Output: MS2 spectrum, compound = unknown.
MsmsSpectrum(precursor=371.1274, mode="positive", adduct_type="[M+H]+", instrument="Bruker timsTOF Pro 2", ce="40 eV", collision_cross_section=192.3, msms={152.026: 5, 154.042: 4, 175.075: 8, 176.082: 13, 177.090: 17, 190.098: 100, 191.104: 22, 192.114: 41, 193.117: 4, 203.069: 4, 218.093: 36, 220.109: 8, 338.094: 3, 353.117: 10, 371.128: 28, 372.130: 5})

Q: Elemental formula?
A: C19H19ClN4O2
Q: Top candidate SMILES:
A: Cc1nc2c(c(C)c1CC(=O)N1Cc3cccc(Cl)c3C1)c(=O)[nH]n2C
